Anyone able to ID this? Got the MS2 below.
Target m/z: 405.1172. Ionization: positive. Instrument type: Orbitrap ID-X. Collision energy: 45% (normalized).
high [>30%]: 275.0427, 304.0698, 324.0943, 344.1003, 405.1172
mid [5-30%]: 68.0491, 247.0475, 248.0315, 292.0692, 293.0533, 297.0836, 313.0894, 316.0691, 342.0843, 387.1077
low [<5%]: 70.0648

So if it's [M+H]+, the molecule itself is 405.1172 - 1.0073 = 404.1099 Da.
There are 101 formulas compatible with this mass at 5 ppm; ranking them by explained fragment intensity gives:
C15H21ClN4O7 +0.1 ppm, 100%
C14H21N4O8P +0.6 ppm, 100%
C19H15F3N4O3 +0.7 ppm, 100%
C17H12N10O3 +1.3 ppm, 100%
C13H17FN6O8 +1.8 ppm, 100%
Fragments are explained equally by C19H15F3N4O3 and C17H12N10O3; identified formula C19H15F3N4O3 (+0.7 ppm, RDBE 13).
Proposed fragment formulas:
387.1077 C19H14F3N4O2+, loss of water (H2O)
344.1003 C18H13F3N3O+, loss of CH3NO2
342.0843 C18H11F3N3O+, loss of CH5NO2
324.0943 C18H12F2N3O+, loss of CH4FNO2
316.0691 C16H9F3N3O+, loss of C3H7NO2
304.0698 C15H9F3N3O+, loss of C4H7NO2
293.0533 C14H8F3N2O2+, loss of C5H8N2O
292.0692 C14H9F3N3O+, loss of C5H7NO2
275.0427 C14H6F3N2O+, loss of C5H10N2O2
The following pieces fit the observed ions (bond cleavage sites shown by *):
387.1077 *C(=O)c1cn(-c2ccc(F)cc2F)c2nc(N3CCC(N)C3)c(F)cc2c1=O
344.1003 *c1cn(-c2ccc(F)cc2F)c2nc(N3CCC(*)C3)c(F)cc2c1=O
342.0843 *c1cn(-c2ccc(F)cc2F)c2nc(N3CCC(*)C3)c(F)cc2c1=O
275.0427 *c1nc2c(cc1F)c(=O)c(*)cn2-c1ccc(F)cc1F
Everything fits Tosufloxacin, C19H15F3N4O3, SMILES NC1CCN(c2nc3c(cc2F)c(=O)c(C(=O)O)cn3-c2ccc(F)cc2F)C1.
